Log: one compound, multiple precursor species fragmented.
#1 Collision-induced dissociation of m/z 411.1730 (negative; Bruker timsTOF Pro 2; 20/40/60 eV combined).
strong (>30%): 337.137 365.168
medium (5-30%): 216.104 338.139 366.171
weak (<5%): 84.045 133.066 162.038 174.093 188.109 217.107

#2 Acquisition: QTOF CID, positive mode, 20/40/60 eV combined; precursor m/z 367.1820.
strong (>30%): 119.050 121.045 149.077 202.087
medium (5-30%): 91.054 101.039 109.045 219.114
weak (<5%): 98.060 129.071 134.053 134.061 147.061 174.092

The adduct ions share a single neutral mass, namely 366.1748 from 411.1730 as [M+HCOO]-, 366.1747 from 367.1820 as [M+H]+.
Question: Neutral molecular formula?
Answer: C22H23FN2O2
Question: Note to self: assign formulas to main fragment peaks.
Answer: from the [M+H]+ precursor, 219.114 C12H15N2O2+; 202.087 C12H12NO2+; 149.077 C10H10F+; 121.045 C8H6F+; 109.045 C7H6F+
Question: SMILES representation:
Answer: C1CCN(Cc2cccc(C(=O)NC3(c4ccc(F)cc4)CCC3)c2)C1=O
